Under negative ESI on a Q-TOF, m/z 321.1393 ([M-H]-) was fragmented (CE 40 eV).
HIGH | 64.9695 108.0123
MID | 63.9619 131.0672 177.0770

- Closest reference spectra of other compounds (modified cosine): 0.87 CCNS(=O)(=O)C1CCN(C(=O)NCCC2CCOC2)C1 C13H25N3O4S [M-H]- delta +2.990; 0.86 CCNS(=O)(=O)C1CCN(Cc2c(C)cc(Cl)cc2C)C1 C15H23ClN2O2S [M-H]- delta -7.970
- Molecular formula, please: C15H22N4O2S
- Determine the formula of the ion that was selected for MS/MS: C15H21N4O2S-
- Annotated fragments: 108.0123 C2H6NO2S-, 64.9695 HO2S-, 63.9619 O2S-
- Determine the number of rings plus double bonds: 7
- Name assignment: N-ethyl-1-({8-methylimidazo[1,2-a]pyridin-3-yl}methyl)pyrrolidine-3-sulfonamide
- Candidate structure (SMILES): CCNS(=O)(=O)C1CCN(Cc2cnc3c(C)cccn23)C1
